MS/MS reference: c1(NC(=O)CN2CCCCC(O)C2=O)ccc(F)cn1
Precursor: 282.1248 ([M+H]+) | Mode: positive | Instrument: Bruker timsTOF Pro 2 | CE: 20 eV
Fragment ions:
114.0917 28 C6H12NO+
142.0865 81 C7H12NO2+
170.0815 100 C8H12NO3+
264.1147 17 C13H15FN3O2+
282.1253 3 C13H17FN3O3+
